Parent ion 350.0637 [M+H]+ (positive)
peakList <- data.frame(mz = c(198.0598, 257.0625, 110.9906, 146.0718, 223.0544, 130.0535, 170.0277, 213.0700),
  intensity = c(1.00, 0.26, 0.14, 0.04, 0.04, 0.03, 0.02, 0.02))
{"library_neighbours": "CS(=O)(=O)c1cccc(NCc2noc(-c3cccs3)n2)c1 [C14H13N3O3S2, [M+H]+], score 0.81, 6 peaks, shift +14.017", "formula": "C15H15N3O3S2", "fragments": "198.0598 C9H12NO2S+, 146.0718 C8H8N3+, 110.9906 C5H3OS+", "smiles": "CCS(=O)(=O)c1cccc(NCc2noc(-c3cccs3)n2)c1", "instrument": "Bruker timsTOF Pro 2", "collision_energy": "20 eV", "ccs": "250.7"}
